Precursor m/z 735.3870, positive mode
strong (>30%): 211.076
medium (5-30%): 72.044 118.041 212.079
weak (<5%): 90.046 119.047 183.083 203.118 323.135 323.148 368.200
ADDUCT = [2M+H]+
FORMULA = C21H25N3O3
PRECURSOR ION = C42H51N6O6+
GROUPS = amide; urea; benzene ring; piperazine
SMILES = c1cc(COc2ccccc2)ccc1C(=O)N1CCN(C(=O)N(C)C)CC1
INSTRUMENT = Bruker timsTOF Pro 2
COLLISION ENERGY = 60 eV
CCS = 275.2
